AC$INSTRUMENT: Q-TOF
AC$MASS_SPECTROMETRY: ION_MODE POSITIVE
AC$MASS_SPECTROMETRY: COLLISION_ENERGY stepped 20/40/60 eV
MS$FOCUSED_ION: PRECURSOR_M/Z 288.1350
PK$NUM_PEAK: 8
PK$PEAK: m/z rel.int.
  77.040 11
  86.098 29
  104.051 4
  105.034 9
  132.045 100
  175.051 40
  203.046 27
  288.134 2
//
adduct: [M+H]+
formula: C15H17N3O3
smiles: CC1CCN(C(=O)Cn2c(=O)[nH]c(=O)c3ccccc32)C1
